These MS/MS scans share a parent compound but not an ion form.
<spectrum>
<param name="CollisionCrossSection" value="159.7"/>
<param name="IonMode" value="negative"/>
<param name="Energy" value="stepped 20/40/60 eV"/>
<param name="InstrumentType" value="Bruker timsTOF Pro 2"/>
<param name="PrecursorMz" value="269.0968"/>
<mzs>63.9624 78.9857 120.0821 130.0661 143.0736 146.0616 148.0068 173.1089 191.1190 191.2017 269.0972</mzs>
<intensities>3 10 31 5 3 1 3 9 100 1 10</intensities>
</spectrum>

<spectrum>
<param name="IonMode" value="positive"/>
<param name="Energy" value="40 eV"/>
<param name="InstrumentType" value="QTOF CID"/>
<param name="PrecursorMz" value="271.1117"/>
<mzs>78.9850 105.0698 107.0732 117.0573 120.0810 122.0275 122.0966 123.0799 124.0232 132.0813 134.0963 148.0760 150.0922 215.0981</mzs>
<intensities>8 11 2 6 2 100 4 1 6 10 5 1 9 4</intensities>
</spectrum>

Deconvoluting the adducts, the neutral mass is 270.1041 from 269.0968 as [M-H]-, 270.1044 from 271.1117 as [M+H]+.
Q: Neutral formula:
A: C12H18N2O3S
Q: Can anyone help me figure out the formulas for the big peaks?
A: from the [M+H]+ precursor, 150.0922 C9H12NO+; 132.0813 C9H10N+; 122.0275 C3H8NO2S+; 105.0698 C8H9+; 78.9850 CH3O2S+
Q: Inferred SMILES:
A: Cc1cccc(C)c1NC(=O)CN(C)S(C)(=O)=O
